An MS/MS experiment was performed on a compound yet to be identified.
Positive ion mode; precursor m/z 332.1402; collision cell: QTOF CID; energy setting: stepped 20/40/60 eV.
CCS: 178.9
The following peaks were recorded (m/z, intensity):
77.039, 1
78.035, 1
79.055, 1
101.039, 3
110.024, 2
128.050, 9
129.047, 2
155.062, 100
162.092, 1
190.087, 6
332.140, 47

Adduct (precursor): [M+H]+. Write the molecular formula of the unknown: C20H17N3O2. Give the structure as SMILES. N#Cc1c(CN2C(=O)C3C4C=CC(CC4)C3C2=O)cn2ccccc12.
